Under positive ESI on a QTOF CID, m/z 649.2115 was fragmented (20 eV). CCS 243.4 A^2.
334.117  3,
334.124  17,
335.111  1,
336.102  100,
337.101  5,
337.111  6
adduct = [2M+Na]+
formula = C15H17F2NO4
